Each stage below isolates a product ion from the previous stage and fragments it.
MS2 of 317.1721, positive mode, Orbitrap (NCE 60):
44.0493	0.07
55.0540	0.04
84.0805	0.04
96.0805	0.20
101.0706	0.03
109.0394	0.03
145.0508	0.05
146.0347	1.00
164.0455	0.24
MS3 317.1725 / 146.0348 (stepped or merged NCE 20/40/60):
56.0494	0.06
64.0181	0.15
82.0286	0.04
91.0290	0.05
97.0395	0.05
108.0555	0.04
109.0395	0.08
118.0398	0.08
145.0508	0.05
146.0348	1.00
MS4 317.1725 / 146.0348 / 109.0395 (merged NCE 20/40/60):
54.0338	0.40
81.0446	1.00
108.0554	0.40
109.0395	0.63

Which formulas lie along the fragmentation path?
C15H21N6O2+, minus C8H17N3O gives C7H4N3O+
Which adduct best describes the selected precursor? [M+H]+
What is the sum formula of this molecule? C15H20N6O2
SMILES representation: CNC(=O)CN1CCC(NC(=O)c2cnn3cccnc23)CC1
